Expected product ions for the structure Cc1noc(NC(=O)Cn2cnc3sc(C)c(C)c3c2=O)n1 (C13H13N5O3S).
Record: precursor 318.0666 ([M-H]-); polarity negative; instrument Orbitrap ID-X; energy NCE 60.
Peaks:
Large [over 30%]: 179.0278 [C8H7N2OS-]
Medium [5 to 30%]: 177.0122 [C8H5N2OS-]	98.0355 [C3H4N3O-]	41.9981 [CNO-]
Small [up to 5%]: 178.0200	164.0043
